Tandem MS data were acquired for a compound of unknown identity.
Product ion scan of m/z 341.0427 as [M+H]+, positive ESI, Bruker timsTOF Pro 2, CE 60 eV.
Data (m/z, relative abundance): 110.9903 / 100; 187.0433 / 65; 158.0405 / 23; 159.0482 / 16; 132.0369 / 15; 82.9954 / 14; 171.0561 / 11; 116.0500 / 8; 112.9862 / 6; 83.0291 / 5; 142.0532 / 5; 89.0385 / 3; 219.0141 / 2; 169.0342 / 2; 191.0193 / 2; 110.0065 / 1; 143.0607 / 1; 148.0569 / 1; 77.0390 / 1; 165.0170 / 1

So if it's [M+H]+, the molecule itself is 341.0427 - 1.0073 = 340.0354 Da.
Of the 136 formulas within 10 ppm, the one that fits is C14H13FN2O3S2 (+0.8 ppm, RDBE 9).
Working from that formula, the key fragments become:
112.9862 C5H2FS+, loss of C9H12N2O3S
110.9903 C5H3OS+, loss of C9H11FN2O2S
82.9954 C4H3S+, loss of C10H11FN2O3S
Fragment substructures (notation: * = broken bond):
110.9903 *C(=O)c1ccsc1
82.9954 *c1ccsc1
Hence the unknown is O=C(Nc1ccc(F)c(S(=O)(=O)NC2CC2)c1)c1ccsc1, corresponding to C14H13FN2O3S2.
